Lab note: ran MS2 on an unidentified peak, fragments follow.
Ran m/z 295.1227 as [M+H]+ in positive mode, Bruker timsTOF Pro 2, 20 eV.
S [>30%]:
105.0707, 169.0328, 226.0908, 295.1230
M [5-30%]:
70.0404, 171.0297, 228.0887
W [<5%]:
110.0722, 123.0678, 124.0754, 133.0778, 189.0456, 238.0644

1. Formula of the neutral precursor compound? C13H18N4O2S
2. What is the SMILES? Cc1ccc(S(=O)(=O)NC(C)Cn2cncn2)c(C)c1
3. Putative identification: 2,4-dimethyl-N-[1-(1H-1,2,4-triazol-1-yl)propan-2-yl]benzene-1-sulfonamide
